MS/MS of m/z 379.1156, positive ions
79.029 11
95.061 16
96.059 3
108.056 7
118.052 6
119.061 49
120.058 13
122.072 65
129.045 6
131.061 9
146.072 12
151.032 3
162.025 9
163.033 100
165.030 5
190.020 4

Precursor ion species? [M+H]+
Formula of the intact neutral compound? C16H16F2N6OS
Give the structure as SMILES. O=C(Cn1c(SC(F)F)nc2ccccc21)NCCNc1cnccn1
Which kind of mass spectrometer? Bruker timsTOF Pro 2
Collision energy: 60 eV
Collision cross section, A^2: 182.1
